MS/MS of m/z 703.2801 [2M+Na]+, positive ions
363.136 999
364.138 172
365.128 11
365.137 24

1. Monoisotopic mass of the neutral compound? 340.1457
2. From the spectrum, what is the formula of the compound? C16H24N2O4S
3. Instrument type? Bruker timsTOF Pro 2
4. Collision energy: 40 eV
5. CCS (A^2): 253.0
